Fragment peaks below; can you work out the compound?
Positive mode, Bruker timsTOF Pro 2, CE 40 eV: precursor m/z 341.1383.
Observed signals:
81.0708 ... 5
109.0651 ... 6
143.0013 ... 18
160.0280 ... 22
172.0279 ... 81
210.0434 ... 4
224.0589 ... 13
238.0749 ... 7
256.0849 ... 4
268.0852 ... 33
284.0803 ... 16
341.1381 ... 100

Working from [M+H]+: M = 341.1383 - 1.0073 = 340.1310 Da.
formula_candidates=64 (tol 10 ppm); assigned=C15H21ClN4O3; error=+2.4 ppm; rdbe=7
Top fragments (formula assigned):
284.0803 C12H15ClN3O3+, loss of C3H7N
268.0852 C12H15ClN3O2+, loss of C3H7NO
238.0749 C11H13ClN3O+, loss of C4H9NO2
224.0589 C10H11ClN3O+, loss of C5H11NO2
172.0279 C6H7ClN3O+, loss of C9H15NO2
160.0280 C5H7ClN3O+, loss of C10H15NO2
143.0013 C5H4ClN2O+, loss of C10H18N2O2
109.0651 C7H9O+, loss of C8H13ClN4O2
81.0708 C6H9+, loss of C9H13ClN4O3
Compound: CCNC(=O)C12CCOCC1CN(c1nc(OC)ncc1Cl)C2; Formula: C15H21ClN4O3
